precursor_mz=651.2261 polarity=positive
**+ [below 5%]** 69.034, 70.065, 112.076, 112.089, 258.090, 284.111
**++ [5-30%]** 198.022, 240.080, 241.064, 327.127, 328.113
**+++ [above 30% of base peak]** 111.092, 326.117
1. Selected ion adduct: [2M+H]+
2. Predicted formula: C14H19N3O4S
3. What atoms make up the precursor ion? C28H39N6O8S2+
4. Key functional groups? amide; lactam; sulfonamide; benzene ring
5. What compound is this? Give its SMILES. CNS(=O)(=O)c1ccc(C(=O)N2CCNC(=O)CC2C)cc1
6. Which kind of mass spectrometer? Bruker timsTOF Pro 2
7. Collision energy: 20/40/60 eV combined
8. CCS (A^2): 235.9
